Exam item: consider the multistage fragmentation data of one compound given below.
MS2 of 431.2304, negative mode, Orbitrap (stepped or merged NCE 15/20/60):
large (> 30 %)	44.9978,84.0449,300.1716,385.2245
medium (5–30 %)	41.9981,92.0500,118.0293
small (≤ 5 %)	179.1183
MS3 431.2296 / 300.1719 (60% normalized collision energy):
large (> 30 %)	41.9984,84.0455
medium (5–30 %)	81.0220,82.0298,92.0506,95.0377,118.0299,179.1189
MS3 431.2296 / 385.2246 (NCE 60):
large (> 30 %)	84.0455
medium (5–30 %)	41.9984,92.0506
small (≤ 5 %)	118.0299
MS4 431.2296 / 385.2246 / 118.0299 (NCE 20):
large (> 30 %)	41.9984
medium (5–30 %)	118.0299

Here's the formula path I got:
C22H31N4O5-, minus C5H9NO3 gives C17H22N3O2-
C22H31N4O5-, minus CH2O2 gives C21H29N4O3-, minus C14H25N3O2 gives C7H4NO-
How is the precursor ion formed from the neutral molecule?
[M+HCOO]-
Give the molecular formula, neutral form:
C21H30N4O3
Give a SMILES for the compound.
CN(CC1CCN(C(=O)Nc2ccccc2)CC1)C(=O)CCN1CCCC1=O
